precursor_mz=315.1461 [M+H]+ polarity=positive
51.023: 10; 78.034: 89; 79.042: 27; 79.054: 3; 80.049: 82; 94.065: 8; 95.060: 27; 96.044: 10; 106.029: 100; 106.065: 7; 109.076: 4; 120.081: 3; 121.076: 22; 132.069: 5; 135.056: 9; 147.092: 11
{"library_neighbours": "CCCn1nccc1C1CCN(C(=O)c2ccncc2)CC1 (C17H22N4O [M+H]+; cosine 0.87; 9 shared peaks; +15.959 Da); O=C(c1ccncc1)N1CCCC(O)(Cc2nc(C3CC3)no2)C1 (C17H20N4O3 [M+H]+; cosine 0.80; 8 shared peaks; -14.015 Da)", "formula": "C16H18N4O3", "fragments": "106.029 C6H4NO+; 80.049 C5H6N+; 78.034 C5H4N+", "smiles": "Cn1cc(C2CC(C(=O)O)CN(C(=O)c3ccncc3)C2)cn1", "instrument": "Orbitrap ID-X", "collision_energy": "NCE 60%"}
